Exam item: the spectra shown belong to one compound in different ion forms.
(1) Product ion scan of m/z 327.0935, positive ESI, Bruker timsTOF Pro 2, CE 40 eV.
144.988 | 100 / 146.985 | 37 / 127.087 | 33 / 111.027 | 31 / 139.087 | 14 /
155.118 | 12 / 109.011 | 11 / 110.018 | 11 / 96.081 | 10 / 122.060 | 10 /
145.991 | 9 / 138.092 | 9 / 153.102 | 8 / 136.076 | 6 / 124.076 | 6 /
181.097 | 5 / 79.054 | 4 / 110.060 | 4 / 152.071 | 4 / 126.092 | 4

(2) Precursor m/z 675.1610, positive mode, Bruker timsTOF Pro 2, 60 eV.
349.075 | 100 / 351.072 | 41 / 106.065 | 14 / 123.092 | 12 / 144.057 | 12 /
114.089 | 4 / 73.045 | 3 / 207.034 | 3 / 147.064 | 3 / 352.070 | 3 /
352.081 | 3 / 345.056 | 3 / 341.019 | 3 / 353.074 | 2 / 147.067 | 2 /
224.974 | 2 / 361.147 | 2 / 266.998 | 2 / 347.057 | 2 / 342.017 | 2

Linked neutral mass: 326.0862 from 327.0935 as [M+H]+; 326.0859 from 675.1610 as [2M+Na]+
FORMULA: C15H19ClN2O2S
FRAGMENTS: from the [2M+Na]+ precursor, 349.075 C15H19ClN2NaO2S+, 123.092 C7H11N2+, 106.065 C7H8N+
SMILES: O=C1CC2(CCCN(C(=O)C(C)c3ccc(Cl)s3)C2)CN1
